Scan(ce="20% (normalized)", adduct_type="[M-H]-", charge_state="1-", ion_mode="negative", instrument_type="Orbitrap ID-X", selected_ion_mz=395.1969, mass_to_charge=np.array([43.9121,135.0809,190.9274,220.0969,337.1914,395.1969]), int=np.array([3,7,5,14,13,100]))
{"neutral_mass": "396.2049", "candidate_formulas": "C23H28N2O4 (-1.8 ppm), C14H27F3N8S (+2.6 ppm), C16H33FN4O2S2 (+3.2 ppm), C10H27F3N8O5 (-3.7 ppm); 37 CHNOPSFCl formulas within 5 ppm", "formula": "C23H28N2O4", "fragments": "337.1914 C21H25N2O2-, 135.0809 C9H11O-", "smiles": "CC(C)c1ccccc1OCC(=O)Nc1ccc(C(=O)NCC2CCCO2)cc1"}
